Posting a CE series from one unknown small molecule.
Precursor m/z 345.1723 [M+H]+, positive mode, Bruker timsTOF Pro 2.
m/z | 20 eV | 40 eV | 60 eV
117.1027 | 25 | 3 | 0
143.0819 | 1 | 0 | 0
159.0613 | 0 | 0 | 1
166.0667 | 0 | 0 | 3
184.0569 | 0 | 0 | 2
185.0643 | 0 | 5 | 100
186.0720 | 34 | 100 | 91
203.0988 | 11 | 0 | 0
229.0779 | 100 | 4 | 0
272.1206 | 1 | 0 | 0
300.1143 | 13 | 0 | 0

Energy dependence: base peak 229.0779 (C13H10FN2O+) at low CE -> 185.0643 (C12H8FN+) at high CE.
{"formula": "C18H21FN4O2", "smiles": "Fc1cccc(C(NC(=O)NC(C)C(=O)N(C)C)c2ccccn2)c1"}
